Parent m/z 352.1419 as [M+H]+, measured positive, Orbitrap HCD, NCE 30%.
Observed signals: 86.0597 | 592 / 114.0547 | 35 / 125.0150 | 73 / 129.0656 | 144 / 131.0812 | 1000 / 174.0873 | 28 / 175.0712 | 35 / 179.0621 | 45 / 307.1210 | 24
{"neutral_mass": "351.1350", "formula": "C17H22ClN3O3", "smiles": "NC(=O)C1CN(C(=O)NCC2(c3ccc(Cl)cc3)CCC2)CCO1"}
